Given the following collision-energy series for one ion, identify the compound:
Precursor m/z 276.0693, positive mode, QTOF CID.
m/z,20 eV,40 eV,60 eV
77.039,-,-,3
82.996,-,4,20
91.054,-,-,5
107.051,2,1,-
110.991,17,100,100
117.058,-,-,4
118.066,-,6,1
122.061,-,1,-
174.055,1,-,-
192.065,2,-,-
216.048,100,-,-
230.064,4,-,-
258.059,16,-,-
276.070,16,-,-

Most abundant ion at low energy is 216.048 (C12H10NOS+); at high energy it is 110.991 (C5H3OS+).
Precursor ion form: [M+H]+
Exercise: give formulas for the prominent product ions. 258.059 C14H12NO2S+, 216.048 C12H10NOS+, 110.991 C5H3OS+, 82.996 C4H3S+
MolecularFormula: C14H13NO3S
Output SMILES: O=C(O)CCc1ccc(NC(=O)c2ccsc2)cc1
